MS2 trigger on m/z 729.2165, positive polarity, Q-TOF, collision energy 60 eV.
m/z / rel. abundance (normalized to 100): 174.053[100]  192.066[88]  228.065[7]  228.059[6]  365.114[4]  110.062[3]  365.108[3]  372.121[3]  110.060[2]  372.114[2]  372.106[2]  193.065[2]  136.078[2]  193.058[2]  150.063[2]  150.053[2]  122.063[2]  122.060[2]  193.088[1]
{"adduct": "[2M+H]+", "neutral_mass": "364.1035", "formula": "C18H15F3N2O3", "precursor_ion": "C36H31F6N4O6+", "smiles": "O=C(Nc1ccc(O)cc1)C1CC(=O)N(c2cccc(C(F)(F)F)c2)C1"}
